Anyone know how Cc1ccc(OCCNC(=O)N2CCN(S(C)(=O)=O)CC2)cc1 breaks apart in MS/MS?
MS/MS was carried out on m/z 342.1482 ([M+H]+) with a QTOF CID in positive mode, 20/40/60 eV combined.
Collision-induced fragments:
strong (>30%): 165.070
medium (5-30%): 85.076 [C4H9N2+] 86.084 [C4H10N2+] 87.055 [C3H7N2O+] 87.092 [C4H11N2+] 113.071 [C5H9N2O+] 234.091 [C8H16N3O3S+] 342.149 [C15H24N3O4S+]
Ion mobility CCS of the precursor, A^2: 176.5
